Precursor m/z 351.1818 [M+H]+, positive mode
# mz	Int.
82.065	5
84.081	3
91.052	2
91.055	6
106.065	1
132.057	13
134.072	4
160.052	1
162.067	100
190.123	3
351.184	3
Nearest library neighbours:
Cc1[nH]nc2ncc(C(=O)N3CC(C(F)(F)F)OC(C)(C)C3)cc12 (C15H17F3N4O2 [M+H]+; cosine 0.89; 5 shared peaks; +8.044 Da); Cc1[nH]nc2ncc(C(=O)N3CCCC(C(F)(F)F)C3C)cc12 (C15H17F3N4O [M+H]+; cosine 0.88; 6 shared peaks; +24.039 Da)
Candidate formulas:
C20H22N4O2 (+0.7 ppm), C12H23F5N4O2 (+1.2 ppm), C20H30OS2 (+2.0 ppm), C16H28ClFN2O3 (-7.8 ppm); 47 CHNOPSFCl formulas within 10 ppm
Best-fit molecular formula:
C20H22N4O2
What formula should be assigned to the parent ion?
C20H23N4O2+
Main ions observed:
162.067 C8H8N3O+, 134.072 C7H8N3+, 132.057 C7H6N3+, 91.055 C7H7+, 82.065 C5H8N+
Title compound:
4-(benzyloxy)-1-{3-methyl-2H-pyrazolo[3,4-b]pyridine-5-carbonyl}piperidine
Give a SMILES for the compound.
Cc1[nH]nc2ncc(C(=O)N3CCC(OCc4ccccc4)CC3)cc12
MS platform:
Bruker timsTOF Pro 2
Collision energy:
40 eV
CCS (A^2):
182.0
